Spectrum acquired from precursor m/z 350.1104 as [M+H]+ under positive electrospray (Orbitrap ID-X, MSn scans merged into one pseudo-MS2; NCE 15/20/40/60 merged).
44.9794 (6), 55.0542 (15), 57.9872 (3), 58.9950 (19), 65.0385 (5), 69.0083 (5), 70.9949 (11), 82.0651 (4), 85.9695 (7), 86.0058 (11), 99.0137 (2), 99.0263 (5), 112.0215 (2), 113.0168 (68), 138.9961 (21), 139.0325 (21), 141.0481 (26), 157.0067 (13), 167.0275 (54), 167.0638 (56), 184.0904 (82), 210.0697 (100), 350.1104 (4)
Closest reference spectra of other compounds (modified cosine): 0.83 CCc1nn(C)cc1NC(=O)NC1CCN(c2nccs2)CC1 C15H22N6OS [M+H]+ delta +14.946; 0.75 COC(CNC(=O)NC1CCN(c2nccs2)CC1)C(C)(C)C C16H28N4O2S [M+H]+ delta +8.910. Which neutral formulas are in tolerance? C15H19N5OS2 (+0.1 ppm), C13H23Cl2F2NO3 (+2.3 ppm), C19H18ClF2NO (-3.9 ppm); 46 CHNOPSFCl formulas within 5 ppm. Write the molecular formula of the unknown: C15H19N5OS2. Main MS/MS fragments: 210.0697 C9H12N3OS+, 184.0904 C8H14N3S+, 167.0638 C8H11N2S+, 167.0275 C7H7N2OS+, 113.0168 C4H5N2S+. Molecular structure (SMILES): O=C(Nc1nc(C2CC2)cs1)NC1CCN(c2nccs2)CC1.
